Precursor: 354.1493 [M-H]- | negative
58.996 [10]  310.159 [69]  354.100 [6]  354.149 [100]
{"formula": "C16H25N3O4S", "fragments": "310.159 C15H24N3O2S-, 58.996 C2H3S-", "smiles": "C1SC(C(=O)O)CC1NC(=O)C1CCN(C(=O)N2CCCC2)CC1", "name": "rac-(2R,4R)-4-[1-(pyrrolidine-1-carbonyl)piperidine-4-amido]thiolane-2-carboxylic acid", "instrument": "Orbitrap ID-X", "collision_energy": "NCE 20"}
